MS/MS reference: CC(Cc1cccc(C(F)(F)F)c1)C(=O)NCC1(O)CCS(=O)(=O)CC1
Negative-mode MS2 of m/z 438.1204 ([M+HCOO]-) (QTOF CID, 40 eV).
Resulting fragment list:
mass_to_charge = [85.066, 93.002, 159.042, 213.054, 230.080, 244.095, 298.106, 300.121, 310.143, 328.152, 364.083, 392.114]
rel_int = [3, 7, 3, 7, 41, 29, 19, 34, 4, 100, 5, 55]
CCS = 195.9
